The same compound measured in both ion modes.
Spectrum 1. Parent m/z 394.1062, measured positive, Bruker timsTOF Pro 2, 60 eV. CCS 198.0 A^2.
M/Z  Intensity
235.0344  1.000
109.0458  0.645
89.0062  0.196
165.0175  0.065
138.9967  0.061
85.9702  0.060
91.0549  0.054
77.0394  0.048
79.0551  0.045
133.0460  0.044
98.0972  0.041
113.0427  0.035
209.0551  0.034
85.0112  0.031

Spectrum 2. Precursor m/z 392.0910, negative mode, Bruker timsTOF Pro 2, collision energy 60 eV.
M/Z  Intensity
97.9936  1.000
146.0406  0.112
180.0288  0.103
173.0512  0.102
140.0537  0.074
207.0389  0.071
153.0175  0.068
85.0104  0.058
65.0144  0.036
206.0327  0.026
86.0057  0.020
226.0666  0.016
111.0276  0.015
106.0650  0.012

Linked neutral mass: 393.0989 from 394.1062 as [M+H]+; 393.0983 from 392.0910 as [M-H]-
Formula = C18H20FN3O2S2
Fragments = from the [M+H]+ precursor, 235.0344 C11H8FN2OS+, 209.0551 C10H10FN2S+, 109.0458 C7H6F+, 89.0062 C3H5OS+
Smiles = O=C(Nc1ncc(Cc2ccc(F)cc2)s1)N1CCC2CCC(C1)S2=O
Name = N-{5-[(4-fluorophenyl)methyl]-1,3-thiazol-2-yl}-9-oxo-9lambda4-thia-3-azabicyclo[4.2.1]nonane-3-carboxamide
